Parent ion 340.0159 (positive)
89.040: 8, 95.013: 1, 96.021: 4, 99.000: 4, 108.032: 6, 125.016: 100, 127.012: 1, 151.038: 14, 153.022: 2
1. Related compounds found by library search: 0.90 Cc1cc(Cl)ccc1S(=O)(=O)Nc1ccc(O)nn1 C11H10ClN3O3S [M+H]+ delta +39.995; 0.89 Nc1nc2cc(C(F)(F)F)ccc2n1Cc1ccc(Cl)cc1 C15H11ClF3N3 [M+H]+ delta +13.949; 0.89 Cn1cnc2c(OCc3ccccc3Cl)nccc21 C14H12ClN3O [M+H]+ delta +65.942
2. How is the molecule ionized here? [M+H]+
3. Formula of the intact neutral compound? C13H10ClN3O4S
4. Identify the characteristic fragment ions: 125.016 = chlorobenzyl
5. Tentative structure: Cc1c(Cl)cccc1S(=O)(=O)Nc1nnc(-c2ccco2)o1
6. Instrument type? Bruker timsTOF Pro 2
7. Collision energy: 40 eV
8. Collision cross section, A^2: 171.7
